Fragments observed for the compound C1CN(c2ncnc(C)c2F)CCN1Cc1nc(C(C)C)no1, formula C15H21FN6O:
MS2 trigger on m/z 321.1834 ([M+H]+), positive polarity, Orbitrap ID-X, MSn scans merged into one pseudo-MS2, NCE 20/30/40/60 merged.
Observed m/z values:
70.0087/19 82.0650/15 111.0352/33 127.0665/16 154.0774/100 160.0868/12 180.0931/85 209.1198/73
